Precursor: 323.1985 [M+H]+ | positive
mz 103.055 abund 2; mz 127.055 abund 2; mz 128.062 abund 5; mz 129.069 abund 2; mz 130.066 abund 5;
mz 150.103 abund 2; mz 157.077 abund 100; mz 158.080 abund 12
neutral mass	322.1906
formula	C18H22N6
fragments	157.077 C10H9N2+; 130.066 C9H8N+; 128.062 C10H8+
smiles	C1Cc2nc(CC)nn2CC1NCc1ccc(-n2cccn2)cc1
instrument	Bruker timsTOF Pro 2
collision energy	40 eV
ccs	170.0
